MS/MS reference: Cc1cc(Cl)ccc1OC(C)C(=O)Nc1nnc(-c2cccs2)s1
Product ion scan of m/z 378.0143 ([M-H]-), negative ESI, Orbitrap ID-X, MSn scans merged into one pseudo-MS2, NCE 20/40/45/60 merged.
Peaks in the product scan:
41.014/39; 57.975/23; 95.025/224; 141.011/999 = C7H6ClO-; 165.022/166; 235.996/173 = C9H6N3OS2-; 305.993/70 = C13H9ClN3S2-; 378.013/249 = C16H13ClN3O2S2-
